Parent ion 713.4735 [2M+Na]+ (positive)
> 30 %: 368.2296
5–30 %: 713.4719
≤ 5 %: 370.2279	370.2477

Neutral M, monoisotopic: 345.2416. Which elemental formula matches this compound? C20H31N3O2. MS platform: Bruker timsTOF Pro 2. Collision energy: 20 eV. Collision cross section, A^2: 281.1.
